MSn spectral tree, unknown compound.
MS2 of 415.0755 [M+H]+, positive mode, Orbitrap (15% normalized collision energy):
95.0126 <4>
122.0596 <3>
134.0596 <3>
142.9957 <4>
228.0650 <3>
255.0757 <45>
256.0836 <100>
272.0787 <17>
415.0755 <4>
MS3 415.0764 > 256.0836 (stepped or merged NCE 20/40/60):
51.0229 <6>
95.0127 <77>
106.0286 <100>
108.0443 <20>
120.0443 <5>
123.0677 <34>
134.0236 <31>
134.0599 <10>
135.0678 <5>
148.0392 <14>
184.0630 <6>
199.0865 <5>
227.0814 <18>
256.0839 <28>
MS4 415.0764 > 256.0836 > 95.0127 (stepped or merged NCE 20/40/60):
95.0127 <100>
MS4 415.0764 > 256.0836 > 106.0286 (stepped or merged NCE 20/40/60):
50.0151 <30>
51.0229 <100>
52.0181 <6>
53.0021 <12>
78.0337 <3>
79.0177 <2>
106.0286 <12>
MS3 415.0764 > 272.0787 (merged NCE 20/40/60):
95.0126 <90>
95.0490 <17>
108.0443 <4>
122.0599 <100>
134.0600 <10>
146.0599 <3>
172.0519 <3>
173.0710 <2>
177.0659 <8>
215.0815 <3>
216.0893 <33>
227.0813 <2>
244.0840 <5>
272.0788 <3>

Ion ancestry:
C20H16FN2O5S+ -(C6H4FO2S)-> C14H12N2O3+ -(C8H8NO2)-> C6H4NO+
Deduce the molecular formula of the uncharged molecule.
C20H15FN2O5S
Structure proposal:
COc1ccc(Nc2oc(-c3ccco3)nc2S(=O)(=O)c2ccc(F)cc2)cc1
